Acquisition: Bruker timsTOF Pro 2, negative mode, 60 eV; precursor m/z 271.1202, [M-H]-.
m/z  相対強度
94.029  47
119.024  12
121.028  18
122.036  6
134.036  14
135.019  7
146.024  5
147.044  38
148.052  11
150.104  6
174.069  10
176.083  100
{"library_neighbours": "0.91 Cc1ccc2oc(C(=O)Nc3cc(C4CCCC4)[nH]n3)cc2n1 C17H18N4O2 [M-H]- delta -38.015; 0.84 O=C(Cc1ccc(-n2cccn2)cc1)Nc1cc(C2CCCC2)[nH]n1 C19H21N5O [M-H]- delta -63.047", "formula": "C14H16N4O2", "fragments": "176.083 C9H10N3O-; 150.104 C8H12N3-; 148.052 C7H6N3O-; 135.019 C6H3N2O2-; 134.036 C6H4N3O-; 122.036 C5H4N3O-; 119.024 C6H3N2O-; 94.029 C5H4NO-", "smiles": "O=C(Nc1cc(C2CCCC2)[nH]n1)c1ccc(O)nc1", "name": "N-(5-cyclopentyl-1H-pyrazol-3-yl)-6-hydroxypyridine-3-carboxamide"}
